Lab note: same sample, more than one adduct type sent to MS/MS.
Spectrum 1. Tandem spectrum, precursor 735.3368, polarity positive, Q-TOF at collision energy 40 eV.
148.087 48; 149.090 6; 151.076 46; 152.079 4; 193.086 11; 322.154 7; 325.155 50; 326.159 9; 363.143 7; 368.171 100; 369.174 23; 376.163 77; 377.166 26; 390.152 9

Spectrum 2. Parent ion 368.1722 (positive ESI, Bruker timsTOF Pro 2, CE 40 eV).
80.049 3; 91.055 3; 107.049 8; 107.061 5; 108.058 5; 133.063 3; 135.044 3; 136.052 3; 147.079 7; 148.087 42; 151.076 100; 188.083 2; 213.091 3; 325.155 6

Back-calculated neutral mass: 367.1648 from 735.3368 as [2M+H]+, 367.1649 from 368.1722 as [M+H]+.
FORMULA: C19H21N5O3
FRAGMENTS: from the [2M+H]+ precursor, 368.171 C19H22N5O3+; 193.086 C11H13O3+; 151.076 C9H11O2+
SMILES: COc1ccc(CCC(=O)Nc2cccc(-n3nnnc3C)c2)cc1OC
